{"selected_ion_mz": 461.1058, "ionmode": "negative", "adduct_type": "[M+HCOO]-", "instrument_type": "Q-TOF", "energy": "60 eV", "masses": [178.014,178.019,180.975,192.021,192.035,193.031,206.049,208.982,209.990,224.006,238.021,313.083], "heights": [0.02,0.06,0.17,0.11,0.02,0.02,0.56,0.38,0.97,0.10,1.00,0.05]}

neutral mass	416.1074
precursor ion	C21H22ClN4O4S-
fragments	238.021 C10H9ClN3S-; 209.990 C8H5ClN3S-; 206.049 C10H9ClN3-
formula	C20H21ClN4O2S
rdbe	12
groups	amide, methoxy, thioether, benzene ring, aryl chloride
smiles	c1cc(-c2nnc(SCC(=O)NCc3ccc(OC)cc3)n2CC)ccc1Cl
